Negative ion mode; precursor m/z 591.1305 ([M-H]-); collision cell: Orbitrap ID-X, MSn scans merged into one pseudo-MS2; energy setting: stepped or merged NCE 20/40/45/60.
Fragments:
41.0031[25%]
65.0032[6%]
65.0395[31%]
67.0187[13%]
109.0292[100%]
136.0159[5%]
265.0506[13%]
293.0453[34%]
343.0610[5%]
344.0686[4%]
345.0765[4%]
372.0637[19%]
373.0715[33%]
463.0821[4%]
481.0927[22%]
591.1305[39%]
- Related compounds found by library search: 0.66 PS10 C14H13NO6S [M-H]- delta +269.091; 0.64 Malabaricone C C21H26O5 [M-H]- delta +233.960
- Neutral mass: 592.1369
- Chemical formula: C34H24O10
- Precursor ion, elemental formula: C34H23O10-
- Chemical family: Phenylpropanoids and polyketides > 2-arylbenzofuran flavonoids
- Give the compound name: Mulberrofuran q
- Please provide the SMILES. CC12CC(c3ccc(O)cc3O1)C13OC1(c1ccc(O)cc1O)Oc1cc(-c4cc5ccc(O)cc5o4)cc(O)c1C3C2=O
- Which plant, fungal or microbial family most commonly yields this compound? Moraceae
